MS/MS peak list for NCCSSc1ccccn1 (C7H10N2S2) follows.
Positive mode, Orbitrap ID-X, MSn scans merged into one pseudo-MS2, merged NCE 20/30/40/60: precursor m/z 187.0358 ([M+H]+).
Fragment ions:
{"mzs": [187.0364, 170.0096, 143.9937, 141.9781, 112.0216, 111.0137, 78.0339, 76.0215, 67.0416, 58.9949, 51.0230], "intensities": [8, 9, 15, 100, 15, 14, 36, 21, 10, 6, 27]}
